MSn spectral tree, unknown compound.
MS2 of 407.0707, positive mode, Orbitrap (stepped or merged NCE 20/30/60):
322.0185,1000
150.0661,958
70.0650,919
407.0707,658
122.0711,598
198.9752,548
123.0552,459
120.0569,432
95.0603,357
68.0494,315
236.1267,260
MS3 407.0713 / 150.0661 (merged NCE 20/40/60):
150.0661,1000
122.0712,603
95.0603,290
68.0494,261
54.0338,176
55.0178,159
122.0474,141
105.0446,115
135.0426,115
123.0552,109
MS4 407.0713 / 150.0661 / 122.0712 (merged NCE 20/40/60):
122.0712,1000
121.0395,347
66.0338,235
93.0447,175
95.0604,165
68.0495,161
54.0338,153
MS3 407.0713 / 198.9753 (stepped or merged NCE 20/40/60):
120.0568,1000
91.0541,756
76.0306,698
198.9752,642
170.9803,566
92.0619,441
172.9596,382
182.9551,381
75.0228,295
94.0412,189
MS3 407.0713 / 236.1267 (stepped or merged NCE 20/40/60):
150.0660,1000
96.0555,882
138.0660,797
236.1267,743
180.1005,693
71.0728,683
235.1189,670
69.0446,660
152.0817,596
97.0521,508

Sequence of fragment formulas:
C17H20BrN4O3+, minus C10H12BrNO2 gives C7H8N3O+, minus CO gives C6H8N3+
C17H20BrN4O3+, minus C9H12N4O2 gives C8H8BrO+
C17H20BrN4O3+, minus C6H4BrO gives C11H16N4O2+
- Give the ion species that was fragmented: [M+H]+
- Suggest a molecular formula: C17H19BrN4O3
- Annotation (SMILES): CC(Oc1ccc(Br)cc1)C(=O)Nc1cnn(CC(=O)NC2CC2)c1
